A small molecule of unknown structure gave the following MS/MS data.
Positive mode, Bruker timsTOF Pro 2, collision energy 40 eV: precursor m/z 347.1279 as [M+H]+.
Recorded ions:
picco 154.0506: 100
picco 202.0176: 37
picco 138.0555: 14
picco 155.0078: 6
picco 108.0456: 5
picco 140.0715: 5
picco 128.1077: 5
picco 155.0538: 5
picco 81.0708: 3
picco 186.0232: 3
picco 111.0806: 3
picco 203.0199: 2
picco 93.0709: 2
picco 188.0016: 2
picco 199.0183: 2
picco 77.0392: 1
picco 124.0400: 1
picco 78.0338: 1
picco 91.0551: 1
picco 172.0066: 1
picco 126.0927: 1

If [M+H]+ is correct, the neutral compound is 347.1279 - 1.0073 = 346.1206 Da.
Elemental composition C14H22N2O6S (+2.2 ppm, RDBE 5), picked from 88 formulas within 10 ppm.
Candidate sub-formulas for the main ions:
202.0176 C7H8NO4S+, loss of C7H15NO2
140.0715 C7H10NO2+, loss of C7H13NO4S
138.0555 C7H8NO2+, loss of C7H15NO4S
128.1077 C7H14NO+, loss of C7H9NO5S
108.0456 C6H6NO+, loss of C8H17NO5S
Which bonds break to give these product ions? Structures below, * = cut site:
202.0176 *S(=O)(=O)c1cc(C(=O)OC)n(C)c1
140.0715 *c1cc(C(=O)OC)n(C)c1
138.0555 *c1cc(C(=O)OC)n(C)c1
128.1077 *CCC1(CN*)CCOC1
In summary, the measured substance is COC(=O)c1cc(S(=O)(=O)NCC2(CCO)CCOC2)cn1C, of composition C14H22N2O6S.
